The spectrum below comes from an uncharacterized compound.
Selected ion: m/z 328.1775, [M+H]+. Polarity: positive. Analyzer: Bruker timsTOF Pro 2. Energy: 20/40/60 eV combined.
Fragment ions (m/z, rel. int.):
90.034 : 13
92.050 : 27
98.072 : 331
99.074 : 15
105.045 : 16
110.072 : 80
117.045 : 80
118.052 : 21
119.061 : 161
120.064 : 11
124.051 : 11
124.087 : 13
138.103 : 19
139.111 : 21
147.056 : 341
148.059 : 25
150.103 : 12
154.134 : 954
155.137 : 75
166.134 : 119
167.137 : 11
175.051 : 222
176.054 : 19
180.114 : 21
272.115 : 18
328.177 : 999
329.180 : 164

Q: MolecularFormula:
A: C17H21N5O2
Q: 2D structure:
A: Cc1ccn(CC(=O)Nc2cc(C(C)(C)C)nn2C)c(=O)c1C#N
